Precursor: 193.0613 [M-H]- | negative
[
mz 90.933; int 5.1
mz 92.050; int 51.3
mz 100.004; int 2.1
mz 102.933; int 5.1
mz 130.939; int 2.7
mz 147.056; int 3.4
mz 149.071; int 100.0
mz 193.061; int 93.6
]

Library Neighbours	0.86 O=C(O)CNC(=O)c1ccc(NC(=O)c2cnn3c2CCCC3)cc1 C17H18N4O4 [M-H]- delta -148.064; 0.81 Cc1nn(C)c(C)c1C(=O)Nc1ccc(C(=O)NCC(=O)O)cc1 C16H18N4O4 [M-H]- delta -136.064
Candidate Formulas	C7H12F2N2S (-1.8 ppm), C9H10N2O3 (-2.9 ppm)
Formula	C9H10N2O3
Precursor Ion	C9H9N2O3-
Neutral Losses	CO2 (carbon dioxide) to 149.071, CH2O2 (formic acid (or H2O + CO)) to 147.056
Class	Benzoic acids and derivatives
Np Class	Amino acids and Peptides / Small peptides
Name	4-Aminohippuric acid
Smiles	Nc1ccc(C(=O)NCC(=O)O)cc1
Reported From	Daphnia magna
Instrument	Orbitrap ID-X
Collision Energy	NCE 20/30/60 merged
